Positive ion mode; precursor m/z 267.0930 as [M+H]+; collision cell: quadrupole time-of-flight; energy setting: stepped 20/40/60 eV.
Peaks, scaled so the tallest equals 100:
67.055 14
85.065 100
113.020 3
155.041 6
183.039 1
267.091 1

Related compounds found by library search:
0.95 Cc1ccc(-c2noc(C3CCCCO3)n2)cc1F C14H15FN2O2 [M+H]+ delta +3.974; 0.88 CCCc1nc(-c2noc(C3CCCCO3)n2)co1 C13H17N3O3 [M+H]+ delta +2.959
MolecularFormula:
C13H12F2N2O2
Interpreted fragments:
155.041 C7H5F2N2+; 85.065 C5H9O+; 67.055 C5H7+
Detected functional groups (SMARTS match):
benzene ring; aryl fluoride
Give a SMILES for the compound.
Fc1ccc(-c2noc(C3CCCCO3)n2)cc1F
What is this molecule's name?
3-(3,4-difluorophenyl)-5-(oxan-2-yl)-1,2,4-oxadiazole
